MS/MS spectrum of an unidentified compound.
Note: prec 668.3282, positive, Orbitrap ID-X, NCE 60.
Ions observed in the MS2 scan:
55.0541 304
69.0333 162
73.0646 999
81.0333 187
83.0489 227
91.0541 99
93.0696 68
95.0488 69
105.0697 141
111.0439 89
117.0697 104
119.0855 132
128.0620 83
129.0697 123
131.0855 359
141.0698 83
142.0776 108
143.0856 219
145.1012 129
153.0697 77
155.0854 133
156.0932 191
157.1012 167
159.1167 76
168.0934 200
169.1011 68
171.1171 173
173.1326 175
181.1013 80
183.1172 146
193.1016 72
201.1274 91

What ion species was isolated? [M+NH4]+. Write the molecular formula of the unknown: C33H46O13. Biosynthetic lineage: Terpenoids; Diterpenoids. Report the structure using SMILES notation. CCC(C)(OC(C)=O)C(=O)OC1C(OC(C)=O)CC2C(C)(C3CC4C=COC4O3)C(C)CC(OC(C)=O)C2(COC(C)=O)C12CO2. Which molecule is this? Clerodendrin b acetate. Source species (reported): Volkameria inermis.
